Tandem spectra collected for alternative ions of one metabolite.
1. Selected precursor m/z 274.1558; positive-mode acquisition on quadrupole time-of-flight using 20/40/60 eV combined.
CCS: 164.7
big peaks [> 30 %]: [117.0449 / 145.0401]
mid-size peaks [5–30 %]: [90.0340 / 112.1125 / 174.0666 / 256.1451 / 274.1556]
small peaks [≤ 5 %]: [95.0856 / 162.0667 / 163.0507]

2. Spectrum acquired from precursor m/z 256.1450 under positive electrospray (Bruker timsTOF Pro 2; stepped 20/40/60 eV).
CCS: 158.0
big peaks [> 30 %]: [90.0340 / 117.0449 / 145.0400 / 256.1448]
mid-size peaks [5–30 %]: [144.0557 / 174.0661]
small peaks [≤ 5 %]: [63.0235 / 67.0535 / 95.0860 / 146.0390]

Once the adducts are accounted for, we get 273.1485 from 274.1558 as [M+H]+; 273.1483 from 256.1450 as [M+H-H2O]+.
{"formula": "C15H19N3O2", "fragments": "from the [M+H]+ precursor, 256.1451 C15H18N3O+; 174.0666 C9H8N3O+; 145.0401 C8H5N2O+; 117.0449 C7H5N2+; 112.1125 C7H14N+", "smiles": "O=C(NCC(CO)C1CCC1)c1cc2cccn2cn1"}
